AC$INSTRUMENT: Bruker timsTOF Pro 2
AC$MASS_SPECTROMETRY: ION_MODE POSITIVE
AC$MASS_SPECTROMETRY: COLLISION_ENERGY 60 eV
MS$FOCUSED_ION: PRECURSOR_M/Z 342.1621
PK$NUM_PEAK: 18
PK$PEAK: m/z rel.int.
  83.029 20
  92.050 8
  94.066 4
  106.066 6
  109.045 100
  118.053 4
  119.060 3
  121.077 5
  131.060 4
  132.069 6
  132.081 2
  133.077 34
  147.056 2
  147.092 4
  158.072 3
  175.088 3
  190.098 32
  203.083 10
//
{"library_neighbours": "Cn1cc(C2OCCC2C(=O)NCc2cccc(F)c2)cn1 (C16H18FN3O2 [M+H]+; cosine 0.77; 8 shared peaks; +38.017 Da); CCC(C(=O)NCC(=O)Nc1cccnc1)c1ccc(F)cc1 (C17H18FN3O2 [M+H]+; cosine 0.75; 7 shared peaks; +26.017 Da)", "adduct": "[M+H]+", "neutral_mass": "341.1540", "formula": "C19H20FN3O2", "rdbe": "11", "smiles": "CN(Cc1ccccc1F)C(=O)c1ccc2c(c1)NC(=O)CCN2C"}
